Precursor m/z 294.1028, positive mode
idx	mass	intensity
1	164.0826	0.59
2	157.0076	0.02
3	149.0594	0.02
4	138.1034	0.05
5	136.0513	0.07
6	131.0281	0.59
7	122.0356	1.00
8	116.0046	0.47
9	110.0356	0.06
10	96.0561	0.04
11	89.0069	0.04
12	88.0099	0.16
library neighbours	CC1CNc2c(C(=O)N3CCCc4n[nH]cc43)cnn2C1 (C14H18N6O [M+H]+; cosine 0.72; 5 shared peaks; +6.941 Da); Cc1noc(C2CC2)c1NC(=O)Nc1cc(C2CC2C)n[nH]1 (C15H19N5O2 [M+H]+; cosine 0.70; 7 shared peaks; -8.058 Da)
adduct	[M+H]+
neutral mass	293.0946
candidate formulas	C9H16FN5O3S (-0.9 ppm), C12H15N5O2S (+3.0 ppm), C9H13F2N5O4 (+6.7 ppm), C7H15F4N5OS (+7.4 ppm), C16H17ClFNO (-9.4 ppm); 34 CHNOPSFCl formulas within 10 ppm
formula	C12H15N5O2S
groups	methoxy; urea; pyrazole; thiazole
smiles	c1c(C2CC2C)n[nH]c1NC(=O)Nc1ncc(OC)s1
instrument	Bruker timsTOF Pro 2
collision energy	40 eV
ccs	168.7
